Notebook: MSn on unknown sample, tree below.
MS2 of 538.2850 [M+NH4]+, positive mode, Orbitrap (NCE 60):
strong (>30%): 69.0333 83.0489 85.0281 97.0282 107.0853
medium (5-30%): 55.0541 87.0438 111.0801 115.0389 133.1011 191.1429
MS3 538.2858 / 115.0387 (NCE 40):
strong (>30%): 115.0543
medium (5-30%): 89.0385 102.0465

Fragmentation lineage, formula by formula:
C24H44NO12+, minus C19H37NO9 gives C5H7O3+
FORMULA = C24H40O12
SMILES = CC(C=CC1(O)C(C)CC(=O)CC1(C)C)OC1OC(COC2OCC(O)C(O)C2O)C(O)C(O)C1O
REPORTED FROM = Alangium platanifolium
